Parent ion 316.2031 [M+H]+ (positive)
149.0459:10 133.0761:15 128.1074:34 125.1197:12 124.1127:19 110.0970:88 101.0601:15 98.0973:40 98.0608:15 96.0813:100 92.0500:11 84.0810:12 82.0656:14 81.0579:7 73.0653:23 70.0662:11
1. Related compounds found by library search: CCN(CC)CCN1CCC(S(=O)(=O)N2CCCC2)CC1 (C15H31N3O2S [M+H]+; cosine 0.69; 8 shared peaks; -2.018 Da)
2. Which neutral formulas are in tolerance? C17H30ClNO2 (-2.2 ppm), C18H25N3O2 (+3.6 ppm), C23H25N (-9.1 ppm); 19 CHNOPSFCl formulas within 10 ppm
3. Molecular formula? C18H25N3O2
4. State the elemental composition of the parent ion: C18H26N3O2+
5. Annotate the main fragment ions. 110.0970 C7H12N+, 98.0973 C6H12N+, 96.0813 C6H10N+
6. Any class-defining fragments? 84.0810 = tetrahydropyridinium (piperidine type)
7. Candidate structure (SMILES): COC(=O)C(C)CN1CCC(n2c(C)nc3ccccc32)CC1
8. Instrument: Bruker timsTOF Pro 2
9. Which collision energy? 60 eV
10. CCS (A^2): 180.0
